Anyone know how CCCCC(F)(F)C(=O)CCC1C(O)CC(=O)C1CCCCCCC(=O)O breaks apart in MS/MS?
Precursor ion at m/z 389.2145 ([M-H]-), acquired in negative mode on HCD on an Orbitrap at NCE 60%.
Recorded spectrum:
strong (>30%): 83.0496 [C5H7O-] 109.0652 [C7H9O-] 113.0965 [C7H13O-] 129.0713 163.1119 [C11H15O-] 202.0988 [C13H14O2-] 209.1172 [C12H17O3-]
medium (5-30%): 41.0028 [C2HO-] 57.0340 [C3H5O-] 59.0133 [C2H3O2-] 80.0261 [C5H4O-] 81.0340 [C5H5O-] 95.0496 [C6H7O-] 135.0807 [C9H11O-] 159.0442 161.0962 [C11H13O-] 165.1275 [C11H17O-] 173.0961 [C12H13O-] 177.1275 [C12H17O-] 189.1275 [C13H17O-]
